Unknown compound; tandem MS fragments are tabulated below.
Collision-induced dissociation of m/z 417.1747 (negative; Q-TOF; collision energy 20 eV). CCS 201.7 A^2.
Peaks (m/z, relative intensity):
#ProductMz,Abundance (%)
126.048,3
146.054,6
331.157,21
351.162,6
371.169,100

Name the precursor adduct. [M+HCOO]-
Neutral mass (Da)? 372.1762
State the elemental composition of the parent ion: C21H23F2N4O3-
Key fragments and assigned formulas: 371.169 C20H21F2N4O-, 351.162 C20H20FN4O-, 331.157 C20H19N4O-, 146.054 C5H6F2N3-
Can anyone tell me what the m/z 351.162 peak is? C20H20FN4O-
Losses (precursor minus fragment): CH2O2 (formic acid from the adduct) to 371.169
From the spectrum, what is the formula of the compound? C20H22F2N4O
Structure, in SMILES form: Cn1ncc(NC(=O)NCC(C)(C)c2ccc3ccccc3c2)c1C(F)F
